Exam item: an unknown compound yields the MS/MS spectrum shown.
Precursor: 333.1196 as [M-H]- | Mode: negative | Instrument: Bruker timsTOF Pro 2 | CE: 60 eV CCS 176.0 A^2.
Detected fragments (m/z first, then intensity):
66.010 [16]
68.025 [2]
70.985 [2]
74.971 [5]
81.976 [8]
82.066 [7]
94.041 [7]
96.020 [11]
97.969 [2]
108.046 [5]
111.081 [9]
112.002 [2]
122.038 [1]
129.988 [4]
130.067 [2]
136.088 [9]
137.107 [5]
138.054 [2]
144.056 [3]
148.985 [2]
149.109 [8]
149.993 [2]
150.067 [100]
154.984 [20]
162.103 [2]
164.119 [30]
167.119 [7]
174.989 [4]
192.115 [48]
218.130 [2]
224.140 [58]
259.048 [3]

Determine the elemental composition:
C13H20F2N4O2S
What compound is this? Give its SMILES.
n1nc(NC(=O)N2CCCC2(CCC)COC)sc1C(F)F
